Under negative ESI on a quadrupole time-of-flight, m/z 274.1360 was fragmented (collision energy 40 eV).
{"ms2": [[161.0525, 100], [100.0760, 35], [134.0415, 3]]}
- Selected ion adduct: [M-H]-
- Molecular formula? C15H18FN3O
- Interpreted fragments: 161.0525 C9H6FN2-, 100.0760 C5H10NO-
- Any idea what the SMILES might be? CCCNC(=O)CCNc1ccc2ccc(F)cc2n1
- Name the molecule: 3-[(7-fluoroquinolin-2-yl)amino]-N-propylpropanamide
